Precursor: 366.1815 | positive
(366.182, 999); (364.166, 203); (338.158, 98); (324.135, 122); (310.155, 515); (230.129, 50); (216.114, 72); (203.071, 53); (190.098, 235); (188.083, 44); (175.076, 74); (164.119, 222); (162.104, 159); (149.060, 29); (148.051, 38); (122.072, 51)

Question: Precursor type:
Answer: [M+H]+
Question: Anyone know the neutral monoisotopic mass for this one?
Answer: 365.1739
Question: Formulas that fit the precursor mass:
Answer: C21H23N3O3 (+0.8 ppm), C19H25F2N3S (+1.4 ppm), C15H24N7O2P (+3.6 ppm), C12H28N7O2PS (-5.6 ppm), C17H29ClFNO4 (-7.4 ppm); 55 CHNOPSFCl formulas within 10 ppm
Question: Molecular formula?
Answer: C21H23N3O3
Question: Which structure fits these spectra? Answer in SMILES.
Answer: O1CCOc2cc(C3CC3C(=O)Nc3ccc(N4CCCC4)nc3)ccc21
Question: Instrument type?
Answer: Bruker timsTOF Pro 2
Question: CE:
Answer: 40 eV
Question: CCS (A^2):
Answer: 204.3
